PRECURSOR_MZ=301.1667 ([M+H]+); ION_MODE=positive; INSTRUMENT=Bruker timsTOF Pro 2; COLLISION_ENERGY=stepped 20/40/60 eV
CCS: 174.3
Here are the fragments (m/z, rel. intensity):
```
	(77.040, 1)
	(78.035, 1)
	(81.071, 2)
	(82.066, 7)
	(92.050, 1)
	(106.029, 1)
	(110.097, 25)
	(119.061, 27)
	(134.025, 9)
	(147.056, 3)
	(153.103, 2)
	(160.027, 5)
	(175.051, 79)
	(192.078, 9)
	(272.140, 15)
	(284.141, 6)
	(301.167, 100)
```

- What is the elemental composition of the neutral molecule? C16H20N4O2
- SMILES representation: Cn1cc(-c2ccoc2C(=O)NC2CCNC23CCC3)cn1
- Give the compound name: N-{5-azaspiro[3.4]octan-8-yl}-3-(1-methyl-1H-pyrazol-4-yl)furan-2-carboxamide
